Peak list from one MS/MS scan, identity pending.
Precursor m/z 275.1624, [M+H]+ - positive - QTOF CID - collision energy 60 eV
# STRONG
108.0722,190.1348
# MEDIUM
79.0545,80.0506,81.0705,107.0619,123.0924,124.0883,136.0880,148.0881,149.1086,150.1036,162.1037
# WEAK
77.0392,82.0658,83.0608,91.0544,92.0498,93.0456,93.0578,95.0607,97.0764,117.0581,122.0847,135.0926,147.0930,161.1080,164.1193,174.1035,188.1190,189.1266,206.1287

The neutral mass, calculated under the [M+H]+ assumption, is 275.1624 - 1.0073 = 274.1551 Da.
Of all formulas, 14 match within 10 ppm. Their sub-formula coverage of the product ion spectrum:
C10H19FN6O2 -0.8 ppm, 74%
C13H18N6O +3.3 ppm, 77%
C8H18F4N6 +8.1 ppm, 42%
C10H22N6OS -9.0 ppm, 49%
Looks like C13H18N6O is the answer: fragments fit, +3.3 ppm, RDBE 8.
Fragment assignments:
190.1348 C11H16N3+, loss of C2H3N3O
162.1037 C9H12N3+, loss of C4H7N3O
150.1036 C8H12N3+, loss of C5H7N3O
148.0881 C8H10N3+, loss of C5H9N3O
136.0880 C7H10N3+, loss of C6H9N3O
107.0619 C6H7N2+, loss of C7H12N4O
80.0506 C5H6N+, loss of C8H13N5O
Identified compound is 1-(2,6-dimethylpyrimidin-4-yl)-3-[(1H-1,2,3-triazol-1-yl)methyl]pyrrolidin-3-ol; C13H18N6O; Cc1cc(N2CCC(O)(Cn3ccnn3)C2)nc(C)n1
